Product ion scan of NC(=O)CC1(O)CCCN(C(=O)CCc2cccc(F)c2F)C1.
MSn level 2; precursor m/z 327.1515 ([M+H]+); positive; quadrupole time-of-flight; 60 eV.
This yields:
ABUNDANT (30-100%): 96.081. LESS ABUNDANT (5-30%): 80.050 81.058 101.039 121.045 124.076 127.036 141.052. LOW ABUNDANCE (0-5%): 79.054 82.065 91.054.
Collision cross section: 164.2
